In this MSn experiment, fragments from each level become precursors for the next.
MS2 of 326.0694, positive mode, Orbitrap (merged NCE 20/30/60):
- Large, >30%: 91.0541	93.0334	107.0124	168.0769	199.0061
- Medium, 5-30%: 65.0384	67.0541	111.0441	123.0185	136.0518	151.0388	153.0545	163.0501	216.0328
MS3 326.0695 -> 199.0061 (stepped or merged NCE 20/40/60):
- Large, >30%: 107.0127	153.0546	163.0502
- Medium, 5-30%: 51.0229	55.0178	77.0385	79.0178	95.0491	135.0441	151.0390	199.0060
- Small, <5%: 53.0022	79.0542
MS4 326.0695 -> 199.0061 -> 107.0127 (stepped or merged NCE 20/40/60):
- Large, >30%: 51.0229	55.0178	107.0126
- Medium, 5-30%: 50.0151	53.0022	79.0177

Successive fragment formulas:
C14H16NO6S+ -(C6H9NO2)-> C8H7O4S+ -(C2H4O2S)-> C6H3O2+
How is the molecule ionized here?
[M+H]+
Deduce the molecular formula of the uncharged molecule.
C14H15NO6S
Give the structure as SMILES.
C(=O)(O)C1C=CC(NS(=O)(=O)c2ccc3c(c2)OCCO3)C1
